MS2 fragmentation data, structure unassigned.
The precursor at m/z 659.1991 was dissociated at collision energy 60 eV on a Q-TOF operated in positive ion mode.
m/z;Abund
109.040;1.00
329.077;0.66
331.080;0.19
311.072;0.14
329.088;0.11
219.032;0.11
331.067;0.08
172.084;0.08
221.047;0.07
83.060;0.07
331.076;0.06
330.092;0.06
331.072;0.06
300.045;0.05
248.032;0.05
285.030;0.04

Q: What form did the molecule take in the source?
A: [2M+Na]+
Q: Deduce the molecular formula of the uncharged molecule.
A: C16H18N2O3S
Q: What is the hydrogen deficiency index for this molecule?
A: 9
Q: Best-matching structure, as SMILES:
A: CC(C)(C)Oc1ccccc1NC(=O)c1cc(C(N)=O)cs1
